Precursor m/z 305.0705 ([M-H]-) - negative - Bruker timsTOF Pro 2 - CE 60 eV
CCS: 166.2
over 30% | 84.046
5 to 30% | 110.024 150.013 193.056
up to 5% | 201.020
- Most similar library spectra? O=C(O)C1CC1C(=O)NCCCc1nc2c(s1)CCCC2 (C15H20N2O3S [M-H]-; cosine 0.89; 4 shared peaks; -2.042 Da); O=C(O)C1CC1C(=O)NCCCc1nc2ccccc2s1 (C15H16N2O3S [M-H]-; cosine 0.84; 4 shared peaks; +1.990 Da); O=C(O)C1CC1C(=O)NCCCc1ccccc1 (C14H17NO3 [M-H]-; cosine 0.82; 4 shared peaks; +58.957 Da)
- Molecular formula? C15H15ClN2O3
- What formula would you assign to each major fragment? 150.013 C8H5ClN-, 110.024 C5H4NO2-, 84.046 C4H6NO-
- RDBE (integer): 9
- Structure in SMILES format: O=C(O)C1CC1C(=O)NCCc1c[nH]c2ccc(Cl)cc12
